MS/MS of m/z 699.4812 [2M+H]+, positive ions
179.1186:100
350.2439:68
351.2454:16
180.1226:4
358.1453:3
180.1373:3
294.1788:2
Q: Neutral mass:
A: 349.2365
Q: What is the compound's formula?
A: C19H31N3O3
Q: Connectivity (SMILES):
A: CCc1c(C(=O)N2CCC(C(=O)OC)C2C(C)C)cnn1CC(C)C
Q: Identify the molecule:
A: methyl (2S,3S)-1-[5-ethyl-1-(2-methylpropyl)-1H-pyrazole-4-carbonyl]-2-(propan-2-yl)pyrrolidine-3-carboxylate
Q: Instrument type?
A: Bruker timsTOF Pro 2
Q: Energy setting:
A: 40 eV
Q: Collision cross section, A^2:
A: 270.7
